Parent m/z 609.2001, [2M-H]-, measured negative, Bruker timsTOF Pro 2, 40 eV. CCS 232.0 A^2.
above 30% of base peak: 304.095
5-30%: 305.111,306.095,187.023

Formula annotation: C14H16ClN5O. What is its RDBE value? 9.
